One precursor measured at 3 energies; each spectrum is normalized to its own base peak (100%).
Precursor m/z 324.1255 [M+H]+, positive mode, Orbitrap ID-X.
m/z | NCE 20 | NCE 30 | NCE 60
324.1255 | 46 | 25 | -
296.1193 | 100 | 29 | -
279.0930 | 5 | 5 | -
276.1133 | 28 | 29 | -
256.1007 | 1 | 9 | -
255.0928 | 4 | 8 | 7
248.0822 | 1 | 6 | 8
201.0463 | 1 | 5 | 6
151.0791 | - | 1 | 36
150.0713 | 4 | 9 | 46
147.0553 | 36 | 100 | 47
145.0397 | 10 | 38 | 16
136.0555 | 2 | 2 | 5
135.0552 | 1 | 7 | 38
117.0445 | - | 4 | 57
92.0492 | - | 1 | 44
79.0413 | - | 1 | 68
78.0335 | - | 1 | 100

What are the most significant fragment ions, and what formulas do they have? 151.0791 C9H10FN+, 150.0713 C9H9FN+, 147.0553 C8H7N2O+, 145.0397 C8H5N2O+, 135.0552 C7H7N2O+, 117.0445 C7H5N2+, 78.0335 C5H4N+
Formula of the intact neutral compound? C17H14FN5O
Structure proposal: O=C(c1cncc(-n2ccnn2)c1)N1CCCc2ccc(F)cc21
Compound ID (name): 7-fluoro-1-[5-(1H-1,2,3-triazol-1-yl)pyridine-3-carbonyl]-1,2,3,4-tetrahydroquinoline
